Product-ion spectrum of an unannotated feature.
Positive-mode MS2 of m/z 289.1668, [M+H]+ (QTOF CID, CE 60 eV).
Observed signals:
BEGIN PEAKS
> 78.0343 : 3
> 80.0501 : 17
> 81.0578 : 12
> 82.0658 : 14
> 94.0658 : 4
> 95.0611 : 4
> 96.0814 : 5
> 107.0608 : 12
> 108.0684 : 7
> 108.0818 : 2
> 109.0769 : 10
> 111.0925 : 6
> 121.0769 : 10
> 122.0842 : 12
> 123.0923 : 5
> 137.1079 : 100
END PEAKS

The [M+H]+ assignment implies a neutral mass of 289.1668 - 1.0073 = 288.1595 Da.
Mass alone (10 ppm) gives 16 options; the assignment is C15H20N4O2, error +3.1 ppm, RDBE 8.
Sub-formulas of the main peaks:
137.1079 C8H13N2+, loss of C7H8N2O2
107.0608 C6H7N2+, loss of C9H14N2O2
82.0658 C5H8N+, loss of C10H13N3O2
81.0578 C5H7N+, loss of C10H14N3O2
80.0501 C5H6N+, loss of C10H15N3O2
Output: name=N-[4-(hydroxymethyl)pyridin-3-yl]-2-(1,3,5-trimethyl-1H-pyrazol-4-yl)propanamide; formula=C15H20N4O2; smiles=Cc1nn(C)c(C)c1C(C)C(=O)Nc1cnccc1CO
